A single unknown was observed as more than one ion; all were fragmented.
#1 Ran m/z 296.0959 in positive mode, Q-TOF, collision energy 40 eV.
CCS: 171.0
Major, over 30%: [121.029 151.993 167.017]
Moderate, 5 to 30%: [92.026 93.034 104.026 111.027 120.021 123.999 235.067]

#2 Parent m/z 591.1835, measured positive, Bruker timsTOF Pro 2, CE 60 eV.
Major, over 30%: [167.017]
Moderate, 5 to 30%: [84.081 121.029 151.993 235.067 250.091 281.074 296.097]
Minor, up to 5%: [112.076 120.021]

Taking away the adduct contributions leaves 295.0886 from 296.0959 as [M+H]+; 295.0881 from 591.1835 as [2M+H]+.
{"formula": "C14H17NO4S", "fragments": "from the [2M+H]+ precursor, 296.097 C14H18NO4S+; 250.091 C13H16NO2S+; 167.017 C8H7O2S+; 151.993 C7H4O2S+; 121.029 C7H5O2+", "smiles": "CS(=O)c1ccc(C(=O)N2CCC(C)(C(=O)O)C2)cc1"}
